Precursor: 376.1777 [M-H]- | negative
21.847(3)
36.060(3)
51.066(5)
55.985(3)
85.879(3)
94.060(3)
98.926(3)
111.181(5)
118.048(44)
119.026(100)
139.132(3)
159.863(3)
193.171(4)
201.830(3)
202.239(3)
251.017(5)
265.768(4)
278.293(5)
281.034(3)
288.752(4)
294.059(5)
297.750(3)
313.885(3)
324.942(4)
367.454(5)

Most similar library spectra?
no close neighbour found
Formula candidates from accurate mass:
C21H23N5O2 (-0.5 ppm), C10H26ClF2N9O2 (-4.3 ppm), C13H27F4N5OS (-6.0 ppm), C12H30F2N5O2PS (+6.3 ppm); 57 CHNOPSFCl formulas within 10 ppm
MolecularFormula:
C21H23N5O2
2D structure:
CCCN(CC(=O)Nc1ccccc1C)C(=O)c1cnn(-c2ccccc2)n1
So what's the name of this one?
N-(2-methylphenyl)-2-[1-(2-phenyl-2H-1,2,3-triazol-4-yl)-N-propylformamido]acetamide
Instrument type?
Bruker timsTOF Pro 2
Collision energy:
60 eV
CCS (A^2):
202.8
